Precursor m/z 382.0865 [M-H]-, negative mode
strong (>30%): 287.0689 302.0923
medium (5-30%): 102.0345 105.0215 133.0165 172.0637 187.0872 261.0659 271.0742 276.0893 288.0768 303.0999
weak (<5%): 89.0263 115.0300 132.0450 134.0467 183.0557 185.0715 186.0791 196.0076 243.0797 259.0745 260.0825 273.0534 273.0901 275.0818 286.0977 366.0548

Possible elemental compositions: C19H17N3O4S (-0.5 ppm), C15H24F2NO2PS2 (-4.3 ppm), C16H24ClF2NOS2 (-4.7 ppm); 73 CHNOPSFCl formulas within 5 ppm
What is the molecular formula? C19H17N3O4S
Substructure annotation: methoxy, aniline nitrogen, nitrile, sulfonamide, benzene ring, pyridine
Putative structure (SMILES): COc1cc(C#N)ccc1S(=O)(=O)Nc1ccc2c(c1)cc(C)c(=O)n2C
Which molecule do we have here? NI-57
Which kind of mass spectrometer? Orbitrap ID-X
Which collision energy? NCE 60%
